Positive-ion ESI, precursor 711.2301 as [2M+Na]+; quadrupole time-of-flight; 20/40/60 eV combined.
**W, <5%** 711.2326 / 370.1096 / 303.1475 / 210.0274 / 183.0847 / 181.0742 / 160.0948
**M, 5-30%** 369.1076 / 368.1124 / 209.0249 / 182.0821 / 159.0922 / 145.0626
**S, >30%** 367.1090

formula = C18H20N2O3S
groups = methoxy; aniline nitrogen; sulfonamide; benzene ring; indole
smiles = CCN(c1ccc2[nH]ccc2c1)S(=O)(=O)Cc1cccc(OC)c1
